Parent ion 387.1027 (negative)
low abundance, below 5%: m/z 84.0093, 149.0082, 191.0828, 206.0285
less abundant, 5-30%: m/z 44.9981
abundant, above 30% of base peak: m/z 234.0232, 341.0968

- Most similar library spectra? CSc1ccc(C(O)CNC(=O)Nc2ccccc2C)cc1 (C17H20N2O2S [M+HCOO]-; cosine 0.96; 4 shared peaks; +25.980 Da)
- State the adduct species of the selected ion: [M+HCOO]-
- Formulas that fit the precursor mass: C9H18F4N2O7 (-1.5 ppm), C9H20FN6O3PS (+1.7 ppm), C18H18N2O3S (+2.0 ppm), C10H14N8O6 (+2.5 ppm); 43 CHNOPSFCl formulas within 5 ppm
- Empirical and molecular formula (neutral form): C18H18N2O3S
- Assign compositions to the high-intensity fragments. 341.0968 C18H17N2O3S-, 234.0232 C11H8NO3S-, 84.0093 C3H2NO2-
- List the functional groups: alcohol, urea, benzene ring, furan, thiophene
- Report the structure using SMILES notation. c1(-c2ccco2)ccc(C(O)CNC(=O)Nc2ccccc2C)s1
- Instrument: Orbitrap ID-X
- Energy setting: 15% (normalized)
